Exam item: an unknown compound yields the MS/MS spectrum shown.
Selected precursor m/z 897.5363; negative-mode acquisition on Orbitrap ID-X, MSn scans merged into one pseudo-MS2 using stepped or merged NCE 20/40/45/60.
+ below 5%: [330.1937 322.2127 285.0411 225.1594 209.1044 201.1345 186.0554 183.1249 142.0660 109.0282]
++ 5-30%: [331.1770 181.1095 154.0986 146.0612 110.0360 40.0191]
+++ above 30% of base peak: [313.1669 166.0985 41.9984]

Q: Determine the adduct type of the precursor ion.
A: [M-H]-
Q: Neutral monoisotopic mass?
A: 898.5429
Q: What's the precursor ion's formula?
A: C48H69N10O7-
Q: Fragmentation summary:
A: 313.1669 C17H21N4O2-, 154.0986 C7H12N3O-, 41.9984 CNO-
Q: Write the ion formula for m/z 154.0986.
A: C7H12N3O-
Q: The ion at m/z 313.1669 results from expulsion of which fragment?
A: C31H48N6O5
Q: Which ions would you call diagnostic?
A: 41.9984 = cyanate
Q: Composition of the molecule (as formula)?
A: C48H70N10O7
Q: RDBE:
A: 19
Q: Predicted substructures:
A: amide; primary amine; benzene ring; indole; pyrrolidine
Q: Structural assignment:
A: CCC(C)C(NC(=O)C(N)CC(C)C)C(=O)N1CCCC1C(=O)N1CCCC1C(=O)NC(Cc1ccccc1)C(=O)NC(Cc1c[nH]c2ccccc12)C(=O)NC(CCCCN)C(N)=O
